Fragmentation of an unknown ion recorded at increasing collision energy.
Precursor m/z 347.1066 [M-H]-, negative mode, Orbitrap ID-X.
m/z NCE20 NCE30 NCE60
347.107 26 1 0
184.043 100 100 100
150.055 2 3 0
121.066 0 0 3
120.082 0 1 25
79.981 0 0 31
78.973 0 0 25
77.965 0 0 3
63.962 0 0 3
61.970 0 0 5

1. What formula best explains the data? C17H20N2O4S
2. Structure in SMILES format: Cc1ccc(C)c(S(=O)(=O)NCC(Cc2ccccn2)C(=O)O)c1
